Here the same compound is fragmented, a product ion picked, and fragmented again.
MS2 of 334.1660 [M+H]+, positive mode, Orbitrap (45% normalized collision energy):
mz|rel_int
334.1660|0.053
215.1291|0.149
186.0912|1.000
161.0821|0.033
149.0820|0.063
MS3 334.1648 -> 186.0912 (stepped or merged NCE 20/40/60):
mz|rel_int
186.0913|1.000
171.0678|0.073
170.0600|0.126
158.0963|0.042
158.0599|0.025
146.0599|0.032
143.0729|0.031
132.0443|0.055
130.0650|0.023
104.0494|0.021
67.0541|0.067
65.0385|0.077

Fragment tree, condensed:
C19H20N5O+ -(C7H8N4)-> C12H12NO+
1. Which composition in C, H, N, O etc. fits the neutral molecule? C19H19N5O
2. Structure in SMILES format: Cn1c(N2CCCC(c3nc4ccccc4o3)C2)nc2cccnc21
